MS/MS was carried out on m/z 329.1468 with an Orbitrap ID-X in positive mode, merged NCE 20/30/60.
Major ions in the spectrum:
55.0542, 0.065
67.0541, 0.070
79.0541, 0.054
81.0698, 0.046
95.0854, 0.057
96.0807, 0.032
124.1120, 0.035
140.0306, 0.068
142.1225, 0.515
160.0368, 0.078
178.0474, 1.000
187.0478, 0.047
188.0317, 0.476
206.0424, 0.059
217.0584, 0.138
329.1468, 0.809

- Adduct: [M+H]+
- Which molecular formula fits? C16H19F3N2O2
- What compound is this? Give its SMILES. C(=O)(Cc1cc(C(F)(F)F)ccn1)N1CC(C2CCOCC2)C1
